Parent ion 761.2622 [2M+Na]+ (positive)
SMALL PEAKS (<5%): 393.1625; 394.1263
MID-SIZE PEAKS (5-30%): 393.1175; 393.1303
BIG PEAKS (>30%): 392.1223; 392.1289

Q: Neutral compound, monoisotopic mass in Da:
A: 369.1358
Q: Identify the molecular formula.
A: C16H23N3O5S
Q: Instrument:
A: Bruker timsTOF Pro 2
Q: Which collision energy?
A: 20 eV
Q: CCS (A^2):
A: 267.2
